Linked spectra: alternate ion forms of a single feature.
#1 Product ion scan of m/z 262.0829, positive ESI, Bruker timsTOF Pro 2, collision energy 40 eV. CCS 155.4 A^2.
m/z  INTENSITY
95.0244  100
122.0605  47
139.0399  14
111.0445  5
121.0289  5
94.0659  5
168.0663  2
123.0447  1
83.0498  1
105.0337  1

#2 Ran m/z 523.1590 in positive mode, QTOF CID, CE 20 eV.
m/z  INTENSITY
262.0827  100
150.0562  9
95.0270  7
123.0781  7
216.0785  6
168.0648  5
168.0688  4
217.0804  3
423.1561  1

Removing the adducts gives 261.0756 from 262.0829 as [M+H]+; 261.0759 from 523.1590 as [2M+H]+.
1. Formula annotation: C12H11N3O4
2. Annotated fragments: from the [2M+H]+ precursor, 262.0827 C12H12N3O4+; 216.0785 C11H10N3O2+; 168.0648 C8H10NO3+; 150.0562 C8H8NO2+
3. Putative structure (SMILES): O=C(O)C1c2ccoc2CCN1C(=O)c1cn[nH]c1
